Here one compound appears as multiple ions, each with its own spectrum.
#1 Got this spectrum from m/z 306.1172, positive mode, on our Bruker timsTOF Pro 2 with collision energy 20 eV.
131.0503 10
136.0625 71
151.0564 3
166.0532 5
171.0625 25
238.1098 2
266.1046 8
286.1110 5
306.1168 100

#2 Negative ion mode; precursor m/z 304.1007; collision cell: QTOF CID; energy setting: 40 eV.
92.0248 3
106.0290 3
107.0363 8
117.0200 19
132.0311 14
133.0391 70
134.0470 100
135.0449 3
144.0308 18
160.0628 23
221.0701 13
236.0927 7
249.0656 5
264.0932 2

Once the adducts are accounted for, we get 305.1099 from 306.1172 as [M+H]+; 305.1080 from 304.1007 as [M-H]-.
{"formula": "C14H13F2N5O", "fragments": "from the [M+H]+ precursor, 286.1110 C14H13FN5O+; 266.1046 C14H12N5O+; 171.0625 C9H9F2O+; 131.0503 C9H7O+", "smiles": "CC(Nc1ncnc2nc[nH]c12)c1ccccc1OC(F)F", "name": "N-{1-[2-(difluoromethoxy)phenyl]ethyl}-7H-purin-6-amine"}
